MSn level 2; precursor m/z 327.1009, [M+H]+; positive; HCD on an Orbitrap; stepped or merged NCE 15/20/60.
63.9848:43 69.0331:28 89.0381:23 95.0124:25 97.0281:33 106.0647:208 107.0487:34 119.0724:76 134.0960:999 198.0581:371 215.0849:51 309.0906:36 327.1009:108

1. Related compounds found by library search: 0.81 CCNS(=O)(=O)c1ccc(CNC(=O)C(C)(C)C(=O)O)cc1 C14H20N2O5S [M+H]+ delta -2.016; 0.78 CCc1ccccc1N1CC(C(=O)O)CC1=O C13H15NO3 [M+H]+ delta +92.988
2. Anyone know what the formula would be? C14H18N2O5S
3. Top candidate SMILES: CCNS(=O)(=O)c1ccc(CNC(=O)C2(C(=O)O)CC2)cc1
4. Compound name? 1-({[4-(ethylsulfamoyl)phenyl]methyl}carbamoyl)cyclopropane-1-carboxylic acid
